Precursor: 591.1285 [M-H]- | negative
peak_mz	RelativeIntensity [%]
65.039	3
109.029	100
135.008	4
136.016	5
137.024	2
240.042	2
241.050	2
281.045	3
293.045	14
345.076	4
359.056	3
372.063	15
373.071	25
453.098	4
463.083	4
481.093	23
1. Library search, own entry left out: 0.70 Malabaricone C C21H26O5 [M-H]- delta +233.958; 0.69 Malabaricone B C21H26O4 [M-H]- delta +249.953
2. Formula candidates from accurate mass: C39H26ClO2P (-0.2 ppm), C34H24O10 (-2.0 ppm), C17H27F2N6O13P (+2.7 ppm), C35H28O5S2 (-3.4 ppm); 463 CHNOPSFCl formulas within 5 ppm
3. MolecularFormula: C34H24O10
4. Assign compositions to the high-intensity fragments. 481.093 C28H17O8-; 373.071 C22H13O6-; 372.063 C22H12O6-; 293.045 C17H9O5-; 109.029 C6H5O2-
5. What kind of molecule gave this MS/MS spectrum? Phenylpropanoids and polyketides > 2-arylbenzofuran flavonoids
6. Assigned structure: CC12CC(c3ccc(O)cc3O1)C13OC1(c1ccc(O)cc1O)Oc1cc(-c4cc5ccc(O)cc5o4)cc(O)c1C3C2=O
7. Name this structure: Mulberrofuran q
8. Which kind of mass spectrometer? Orbitrap ID-X
9. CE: 45% (normalized)
